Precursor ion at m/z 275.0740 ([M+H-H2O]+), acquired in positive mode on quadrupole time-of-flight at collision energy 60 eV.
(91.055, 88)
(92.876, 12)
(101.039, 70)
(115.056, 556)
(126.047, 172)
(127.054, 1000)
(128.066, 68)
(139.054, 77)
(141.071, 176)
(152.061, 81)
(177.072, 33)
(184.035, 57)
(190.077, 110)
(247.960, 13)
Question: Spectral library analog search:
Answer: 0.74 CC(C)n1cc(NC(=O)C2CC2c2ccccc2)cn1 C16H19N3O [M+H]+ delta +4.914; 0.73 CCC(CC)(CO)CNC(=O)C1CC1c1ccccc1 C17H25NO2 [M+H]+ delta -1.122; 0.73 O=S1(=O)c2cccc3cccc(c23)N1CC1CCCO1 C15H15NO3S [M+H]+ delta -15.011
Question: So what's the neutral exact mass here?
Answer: 292.0769
Question: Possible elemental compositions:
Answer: C15H16O4S (+1.2 ppm), C10H17ClN4O2S (+4.2 ppm), C9H17N4O3PS (+4.8 ppm), C10H16F4O3S (+5.7 ppm), C9H16ClF3N2O3 (-9.8 ppm); 46 CHNOPSFCl formulas within 10 ppm
Question: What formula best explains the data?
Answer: C15H16O4S
Question: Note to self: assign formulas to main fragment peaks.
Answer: 184.035 C12H8S+; 127.054 C10H7+; 126.047 C10H6+
Question: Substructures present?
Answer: carboxylic acid; sulfone; benzene ring
Question: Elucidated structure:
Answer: CCCC(C(=O)O)S(=O)(=O)c1ccc2ccccc2c1
Question: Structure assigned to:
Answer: 2-(naphthalene-2-sulfonyl)pentanoic acid
